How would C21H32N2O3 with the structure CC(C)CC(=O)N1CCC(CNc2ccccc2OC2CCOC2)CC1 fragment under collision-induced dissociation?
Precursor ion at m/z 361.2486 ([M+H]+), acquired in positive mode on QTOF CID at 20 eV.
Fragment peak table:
(98.097, 0.62) = C6H12N+, (182.155, 0.53) = C11H20NO+, (277.191, 0.04) = C16H25N2O2+, (361.250, 1.00) = C21H33N2O3+
Collision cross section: 182.1
